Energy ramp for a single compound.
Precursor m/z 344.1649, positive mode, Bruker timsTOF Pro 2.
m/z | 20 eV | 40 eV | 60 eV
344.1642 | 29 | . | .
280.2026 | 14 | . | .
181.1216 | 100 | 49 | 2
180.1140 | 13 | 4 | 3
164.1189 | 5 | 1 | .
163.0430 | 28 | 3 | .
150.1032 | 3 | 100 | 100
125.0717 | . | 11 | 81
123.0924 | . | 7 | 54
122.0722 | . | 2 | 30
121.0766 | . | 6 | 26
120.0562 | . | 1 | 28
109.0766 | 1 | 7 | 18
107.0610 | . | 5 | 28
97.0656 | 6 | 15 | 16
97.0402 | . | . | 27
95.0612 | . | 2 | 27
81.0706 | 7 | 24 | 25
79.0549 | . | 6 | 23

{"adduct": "[M+H]+", "formula": "C15H25N3O4S", "smiles": "n1(CC)cc(C2CN(S(=O)(=O)CCC3CCCO3)CCO2)cn1", "name": "2-(1-ethyl-1H-pyrazol-4-yl)-4-[2-(oxolan-2-yl)ethanesulfonyl]morpholine"}
